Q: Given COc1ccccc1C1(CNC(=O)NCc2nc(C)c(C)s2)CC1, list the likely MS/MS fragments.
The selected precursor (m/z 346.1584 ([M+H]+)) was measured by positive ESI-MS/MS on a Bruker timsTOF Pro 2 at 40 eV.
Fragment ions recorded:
126.038	100
161.097	9
105.070	7
133.065	5
86.019	4
169.044	4
146.073	3
91.054	2
Ion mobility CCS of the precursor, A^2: 180.1
